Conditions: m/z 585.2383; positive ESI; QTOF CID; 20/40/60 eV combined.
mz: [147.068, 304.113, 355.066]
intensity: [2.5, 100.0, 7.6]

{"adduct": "[2M+Na]+", "formula": "C12H18F3NO3", "groups": "carboxylic acid, amide, pyrrolidine, trifluoromethyl", "smiles": "O=C(CC(C)(C)C(F)(F)F)N1CCCC1CC(=O)O"}
